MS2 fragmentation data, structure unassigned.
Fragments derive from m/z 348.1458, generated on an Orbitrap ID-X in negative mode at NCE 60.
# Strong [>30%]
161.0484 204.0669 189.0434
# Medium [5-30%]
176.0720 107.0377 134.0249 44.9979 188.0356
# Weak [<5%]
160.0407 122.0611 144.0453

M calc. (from [M+HCOO]-): 348.1458 - 44.9982 = 303.1476 Da
5 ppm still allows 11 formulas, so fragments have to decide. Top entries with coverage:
C10H21N7O2S -0.5 ppm, 65%
C17H21NO4 +1.8 ppm, 100%
C18H17N5 -2.6 ppm, 66%
The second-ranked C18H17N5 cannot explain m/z 204.0669, whereas C17H21NO4 assigns it as C11H10NO3-.
The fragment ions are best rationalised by C17H21NO4 (delta +1.8 ppm, RDBE 8).
Top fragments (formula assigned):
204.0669 C11H10NO3-, loss of C7H12O3
189.0434 C10H7NO3-, loss of C8H15O3
176.0720 C10H10NO2-, loss of C8H12O4
161.0484 C9H7NO2-, loss of C9H15O4
107.0377 C6H5NO-, loss of C12H17O5
Fragment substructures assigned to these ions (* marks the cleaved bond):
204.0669 *C(=O)CC(*)C(=O)Nc1ccc(OC)cc1
176.0720 *CC(*)C(=O)Nc1ccc(OC)cc1
161.0484 *C(*)C(=O)Nc1ccc(OC)cc1
107.0377 *Nc1ccc(O*)cc1
Conclusion: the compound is COc1ccc(NC(=O)C2CC(=O)OC23CCCCC3)cc1, formula C17H21NO4.
